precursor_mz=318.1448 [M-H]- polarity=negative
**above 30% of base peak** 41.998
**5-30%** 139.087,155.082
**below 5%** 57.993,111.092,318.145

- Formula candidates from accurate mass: C11H22ClN7O2 (-0.9 ppm), C7H20F3N9S (+2.0 ppm), C16H21N3O4 (-3.5 ppm), C14H20F3N3O2 (+4.1 ppm), C8H23ClFN7O3 (-4.4 ppm); 15 CHNOPSFCl formulas within 5 ppm
- Based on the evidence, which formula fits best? C16H21N3O4
- Are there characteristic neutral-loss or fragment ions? 41.998 = cyanate
- Proposed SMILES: CCC(CC)C(=O)Nc1nonc1-c1ccc(OC)c(OC)c1
- Which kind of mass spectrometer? Orbitrap ID-X
- Which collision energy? NCE 30
